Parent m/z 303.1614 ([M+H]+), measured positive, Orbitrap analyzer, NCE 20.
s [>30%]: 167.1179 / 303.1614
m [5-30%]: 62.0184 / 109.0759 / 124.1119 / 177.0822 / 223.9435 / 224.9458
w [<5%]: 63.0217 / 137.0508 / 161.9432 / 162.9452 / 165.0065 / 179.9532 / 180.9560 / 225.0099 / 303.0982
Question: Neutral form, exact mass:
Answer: 302.1543
Question: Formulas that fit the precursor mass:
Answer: C16H19FN4O (-0.5 ppm), C16H27FS2 (+1.0 ppm), C8H21ClF2N8 (-1.5 ppm); 13 CHNOPSFCl formulas within 5 ppm
Question: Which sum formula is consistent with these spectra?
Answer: C16H19FN4O
Question: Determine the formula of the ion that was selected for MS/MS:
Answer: C16H20FN4O+
Question: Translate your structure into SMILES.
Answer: c1(F)cccn2c(C(=O)NC3CN(C4CC4)CC3C)ncc12
